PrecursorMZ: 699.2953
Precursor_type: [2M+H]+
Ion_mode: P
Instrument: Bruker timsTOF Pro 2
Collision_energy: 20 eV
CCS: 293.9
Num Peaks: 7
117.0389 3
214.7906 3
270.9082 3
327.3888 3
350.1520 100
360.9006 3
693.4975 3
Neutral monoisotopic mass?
349.1426
Determine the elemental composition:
C20H19N3O3
